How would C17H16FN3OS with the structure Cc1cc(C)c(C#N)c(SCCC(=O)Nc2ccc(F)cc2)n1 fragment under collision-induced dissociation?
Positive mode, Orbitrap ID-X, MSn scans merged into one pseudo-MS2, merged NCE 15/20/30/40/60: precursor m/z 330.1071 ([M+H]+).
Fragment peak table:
pk 165.048 100 [C8H9N2S+]
pk 104.049 29 [C7H6N+]
pk 131.060 28 [C8H7N2+]
pk 77.038 24 [C6H5+]
pk 95.049 17
pk 149.071 14
pk 166.066 13 [C9H9FNO+]
pk 330.106 11 [C17H17FN3OS+]
pk 51.023 10
pk 55.018 9 [C3H3O+]
pk 105.045 8
pk 112.055 6 [C6H7FN+]
